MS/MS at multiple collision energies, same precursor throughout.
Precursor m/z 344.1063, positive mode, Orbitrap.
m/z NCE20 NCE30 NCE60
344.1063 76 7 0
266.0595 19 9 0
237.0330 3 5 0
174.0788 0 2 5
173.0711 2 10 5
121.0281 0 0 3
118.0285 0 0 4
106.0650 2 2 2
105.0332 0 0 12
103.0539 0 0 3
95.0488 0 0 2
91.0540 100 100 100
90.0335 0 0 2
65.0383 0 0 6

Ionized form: [M+H]+. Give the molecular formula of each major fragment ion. 266.0595 C11H12N3O3S+; 173.0711 C10H9N2O+; 91.0540 C7H7+. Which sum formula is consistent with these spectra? C17H17N3O3S. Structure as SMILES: CCc1nnc(-c2cccc(S(=O)(=O)NCc3ccccc3)c2)o1.
